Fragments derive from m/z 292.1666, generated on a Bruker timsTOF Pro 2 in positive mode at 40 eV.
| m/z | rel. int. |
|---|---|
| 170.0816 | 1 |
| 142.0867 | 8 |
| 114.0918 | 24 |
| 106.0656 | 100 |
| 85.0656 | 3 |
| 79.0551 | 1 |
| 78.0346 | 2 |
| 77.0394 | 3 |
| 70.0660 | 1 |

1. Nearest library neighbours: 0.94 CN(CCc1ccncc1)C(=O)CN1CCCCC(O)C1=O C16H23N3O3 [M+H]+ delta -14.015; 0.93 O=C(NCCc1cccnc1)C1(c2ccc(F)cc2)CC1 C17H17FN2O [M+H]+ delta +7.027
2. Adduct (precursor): [M+H]+
3. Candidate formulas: C12H22FN3O4 (-0.4 ppm), C15H21N3O3 (+3.5 ppm), C12H25N3O3S (-8.0 ppm); 16 CHNOPSFCl formulas within 10 ppm
4. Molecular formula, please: C15H21N3O3
5. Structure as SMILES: O=C(CN1CCCCC(O)C1=O)NCCc1ccncc1
